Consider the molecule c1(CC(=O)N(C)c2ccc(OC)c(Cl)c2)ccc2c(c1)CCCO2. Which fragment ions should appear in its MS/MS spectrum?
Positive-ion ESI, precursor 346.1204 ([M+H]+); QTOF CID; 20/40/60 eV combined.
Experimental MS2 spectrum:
147.0810 999 C10H11O+
346.1212 549 C19H21ClNO3+
91.0548 139 C7H7+
119.0497 137 C8H7O+
137.0840 95 C8H11NO+
172.0528 89 C8H11ClNO+
122.0606 72 C7H8NO+
157.0295 34 C10H5O2+
CCS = 188.5
